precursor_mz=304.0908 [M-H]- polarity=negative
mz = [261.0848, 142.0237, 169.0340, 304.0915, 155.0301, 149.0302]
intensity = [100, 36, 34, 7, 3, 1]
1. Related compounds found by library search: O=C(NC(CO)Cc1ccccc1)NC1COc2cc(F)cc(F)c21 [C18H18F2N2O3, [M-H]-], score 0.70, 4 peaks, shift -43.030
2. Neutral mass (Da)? 305.0976
3. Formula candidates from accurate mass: C15H13F2N3O2 (+1.6 ppm), C7H20FN5O3S2 (-3.6 ppm), C18H12FN3O (+5.4 ppm), C10H13F6N3O (+5.9 ppm), C9H16ClN7O3 (-7.3 ppm); 44 CHNOPSFCl formulas within 10 ppm
4. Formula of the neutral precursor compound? C15H13F2N3O2
5. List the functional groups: urea; benzene ring; pyridine; aryl fluoride
6. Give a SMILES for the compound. O=C(NCc1cccnc1)NC1COc2cc(F)cc(F)c21
7. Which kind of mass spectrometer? Bruker timsTOF Pro 2
8. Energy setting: 20/40/60 eV combined
9. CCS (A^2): 165.9
